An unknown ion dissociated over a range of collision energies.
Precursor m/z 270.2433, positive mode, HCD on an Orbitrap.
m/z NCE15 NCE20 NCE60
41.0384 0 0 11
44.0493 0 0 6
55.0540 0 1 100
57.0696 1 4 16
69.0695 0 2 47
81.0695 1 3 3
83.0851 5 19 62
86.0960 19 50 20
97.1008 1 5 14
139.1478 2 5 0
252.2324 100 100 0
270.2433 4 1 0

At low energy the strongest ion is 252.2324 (C16H30NO+), but at high energy 55.0540 (C4H7+) outgrows it.
Adduct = [M+H]+
Formula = C16H31NO2
Smiles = CCCCC1CCC(C(=O)NCC(C)(O)CC)CC1
